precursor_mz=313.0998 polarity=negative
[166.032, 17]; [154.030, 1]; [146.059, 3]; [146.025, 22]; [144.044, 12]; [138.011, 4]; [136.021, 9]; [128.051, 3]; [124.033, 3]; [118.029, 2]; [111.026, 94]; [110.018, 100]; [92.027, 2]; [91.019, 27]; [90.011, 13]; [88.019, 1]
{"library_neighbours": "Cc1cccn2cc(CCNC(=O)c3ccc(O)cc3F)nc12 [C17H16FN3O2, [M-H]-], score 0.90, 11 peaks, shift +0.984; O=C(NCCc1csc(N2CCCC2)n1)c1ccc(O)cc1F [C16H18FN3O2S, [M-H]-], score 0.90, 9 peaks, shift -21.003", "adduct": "[M-H]-", "formula": "C17H15FN2O3", "rdbe": "11", "smiles": "O=C1CC(CNC(=O)c2ccc(O)cc2F)c2ccccc2N1", "name": "2-fluoro-4-hydroxy-N-[(2-oxo-1,2,3,4-tetrahydroquinolin-4-yl)methyl]benzamide", "instrument": "Bruker timsTOF Pro 2", "collision_energy": "60 eV", "ccs": "176.2"}
